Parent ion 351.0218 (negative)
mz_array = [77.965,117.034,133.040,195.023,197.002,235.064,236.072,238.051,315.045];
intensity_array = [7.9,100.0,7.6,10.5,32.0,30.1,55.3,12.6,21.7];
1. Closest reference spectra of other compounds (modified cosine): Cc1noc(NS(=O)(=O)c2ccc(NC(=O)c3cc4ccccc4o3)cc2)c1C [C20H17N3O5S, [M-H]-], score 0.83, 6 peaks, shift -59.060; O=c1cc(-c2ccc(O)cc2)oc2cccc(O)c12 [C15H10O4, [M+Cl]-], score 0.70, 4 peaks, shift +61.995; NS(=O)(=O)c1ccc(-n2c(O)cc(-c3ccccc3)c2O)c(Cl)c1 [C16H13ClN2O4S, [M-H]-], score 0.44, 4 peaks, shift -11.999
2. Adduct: [M+Cl]-
3. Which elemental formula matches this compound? C15H12N2O4S
4. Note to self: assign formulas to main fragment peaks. 315.045 C15H11N2O4S-; 236.072 C15H10NO2-; 117.034 C8H5O-; 77.965 NO2S-
5. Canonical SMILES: c1cc(S(N)(=O)=O)ccc1Nc1cc(=O)oc2ccccc12
6. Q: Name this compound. 4-[(2-oxochromen-4-yl)amino]benzenesulfonamide
7. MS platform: Orbitrap ID-X
8. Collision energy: NCE 60
